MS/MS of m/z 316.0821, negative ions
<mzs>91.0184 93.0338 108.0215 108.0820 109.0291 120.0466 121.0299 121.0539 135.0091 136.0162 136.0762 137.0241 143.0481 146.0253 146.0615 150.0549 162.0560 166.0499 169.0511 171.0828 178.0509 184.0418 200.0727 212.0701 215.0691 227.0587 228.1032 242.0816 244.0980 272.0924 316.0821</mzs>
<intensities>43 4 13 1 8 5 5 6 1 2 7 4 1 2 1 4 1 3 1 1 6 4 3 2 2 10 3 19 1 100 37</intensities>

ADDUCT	[M-H]-
FORMULA	C16H15NO6
PRECURSOR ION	C16H14NO6-
GROUPS	carboxylic acid, amide, benzene ring, furan
SMILES	Cc1oc(CN(C)C(=O)c2cccc3c2OCO3)cc1C(=O)O
INSTRUMENT	Bruker timsTOF Pro 2
COLLISION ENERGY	stepped 20/40/60 eV
CCS	185.9
